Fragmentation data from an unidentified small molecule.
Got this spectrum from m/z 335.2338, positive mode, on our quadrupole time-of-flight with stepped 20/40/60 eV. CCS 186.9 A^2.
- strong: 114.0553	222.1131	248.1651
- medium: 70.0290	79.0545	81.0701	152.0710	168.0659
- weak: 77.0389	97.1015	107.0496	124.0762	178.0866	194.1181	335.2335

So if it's [M+H]+, the molecule itself is 335.2338 - 1.0073 = 334.2265 Da.
Mass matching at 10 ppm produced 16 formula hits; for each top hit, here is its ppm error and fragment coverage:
C19H30N2O3 +2.6 ppm, 100%
C17H32F2N2S +3.3 ppm, 39%
C14H31ClN6O +5.2 ppm, 46%
C13H31N6O2P +5.7 ppm, 61%
C12H27FN8O2 +7.3 ppm, 61%
best_formula=C19H30N2O3 ppm_error=+2.6 rdbe=6
How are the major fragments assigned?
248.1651 C15H22NO2+, loss of morpholine (C4H9NO)
222.1131 C12H16NO3+, loss of C7H15N
168.0659 C8H10NO3+, loss of C11H21N
152.0710 C8H10NO2+, loss of C11H21NO
124.0762 C7H10NO+, loss of C12H21NO2
114.0553 C5H8NO2+, loss of C14H23NO
81.0701 C6H9+, loss of C13H22N2O3
79.0545 C6H7+, loss of C13H24N2O3
70.0290 C3H4NO+, loss of C16H27NO2
Bond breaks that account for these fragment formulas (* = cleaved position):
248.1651 *C(=O)C1CC=CCC1C(=O)NC(C)CCC1CC1
222.1131 *C(=O)C1CC=CCC1C(=O)N1CCOCC1
152.0710 *NC(=O)C1CC=CCC1C(*)=O
114.0553 *C(=O)N1CCOCC1
Thus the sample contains N-(4-cyclopropylbutan-2-yl)-6-(morpholine-4-carbonyl)cyclohex-3-ene-1-carboxamide (C19H30N2O3), drawn as CC(CCC1CC1)NC(=O)C1CC=CCC1C(=O)N1CCOCC1.
